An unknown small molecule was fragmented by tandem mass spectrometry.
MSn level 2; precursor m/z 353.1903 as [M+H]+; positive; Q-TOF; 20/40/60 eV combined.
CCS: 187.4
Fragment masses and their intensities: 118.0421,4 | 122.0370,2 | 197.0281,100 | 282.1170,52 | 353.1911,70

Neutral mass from [M+H]+: 353.1903 - 1.0073 = 352.1830 Da.
Accurate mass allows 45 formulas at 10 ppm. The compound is C18H28N2O3S (+2.7 ppm, 6 rings plus double bonds).
Annotated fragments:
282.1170 C14H20NO3S+, loss of pyrrolidine (C4H9N)
197.0281 C9H9O3S+, loss of C9H20N2
118.0421 C8H6O+, loss of C10H23N2O2S
Fragment-to-structure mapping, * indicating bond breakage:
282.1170 *CCCN(CC)C(=O)c1ccc(C)c(S(C)(=O)=O)c1
197.0281 *C(=O)c1ccc(C)c(S(C)(=O)=O)c1
118.0421 *C(=O)c1ccc(C)c(*)c1
Formula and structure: C18H28N2O3S; CCN(CCCN1CCCC1)C(=O)c1ccc(C)c(S(C)(=O)=O)c1
